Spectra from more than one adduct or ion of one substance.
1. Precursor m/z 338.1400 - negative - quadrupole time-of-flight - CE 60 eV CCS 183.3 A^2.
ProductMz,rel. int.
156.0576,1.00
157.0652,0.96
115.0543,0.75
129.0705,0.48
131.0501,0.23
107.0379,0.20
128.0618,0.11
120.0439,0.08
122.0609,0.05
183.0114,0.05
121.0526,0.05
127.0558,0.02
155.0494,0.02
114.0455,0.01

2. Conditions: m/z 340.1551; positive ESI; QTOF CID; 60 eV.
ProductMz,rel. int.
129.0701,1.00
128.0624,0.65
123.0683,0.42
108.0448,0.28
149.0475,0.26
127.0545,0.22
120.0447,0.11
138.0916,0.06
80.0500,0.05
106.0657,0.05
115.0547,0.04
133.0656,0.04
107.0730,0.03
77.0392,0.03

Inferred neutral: 339.1473 from 338.1400 as [M-H]-, 339.1478 from 340.1551 as [M+H]+
Q: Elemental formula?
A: C20H21NO4
Q: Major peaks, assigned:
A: from the [M+H]+ precursor, 149.0475 C8H7NO2+; 129.0701 C10H9+; 128.0624 C10H8+; 123.0683 C7H9NO+; 108.0448 C6H6NO+
Q: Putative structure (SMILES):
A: COc1ccccc1N(C)C(=O)CC1(C(=O)O)Cc2ccccc2C1
